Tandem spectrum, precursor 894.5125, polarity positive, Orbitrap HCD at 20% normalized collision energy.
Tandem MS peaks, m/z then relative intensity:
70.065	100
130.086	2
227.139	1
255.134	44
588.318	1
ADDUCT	[M+H]+
NEUTRAL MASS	893.5051
FORMULA	C50H67N7O8
FRAGMENTS	255.134 C12H19N2O4+, 70.065 C4H8N+
RDBE	21
CLASS	Amino acids, peptides, and analogues
SMILES	COC(=O)NC(C(=O)N1CCCC1C(=O)Nc1ccc(C2CCC(c3ccc(NC(=O)C4CCCN4C(=O)C(NC(=O)OC)C(C)C)cc3)N2c2ccc(C(C)(C)C)cc2)cc1)C(C)C
NAME	Ombitasvir
